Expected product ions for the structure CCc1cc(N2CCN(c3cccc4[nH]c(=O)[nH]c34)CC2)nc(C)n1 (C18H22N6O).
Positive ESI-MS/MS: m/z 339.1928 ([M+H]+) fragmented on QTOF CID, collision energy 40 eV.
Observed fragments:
(164.1190, 1000) [C9H14N3+] (339.1935, 480) [C18H23N6O+] (190.1349, 249) [C11H16N3+] (176.0845, 108) [C9H10N3O+] (174.0670, 69) [C9H8N3O+] (149.0967, 69) (123.0925, 66) [C7H11N2+] (121.0768, 58) [C7H9N2+] (202.0983, 47) [C11H12N3O+] (131.0614, 40) [C8H7N2+] (138.1037, 38) [C7H12N3+] (137.1083, 34) (166.1349, 31) [C9H16N3+] (134.0481, 29) (148.0512, 27) [C7H6N3O+] (173.0594, 25) (175.1108, 21)
Ion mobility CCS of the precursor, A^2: 190.8
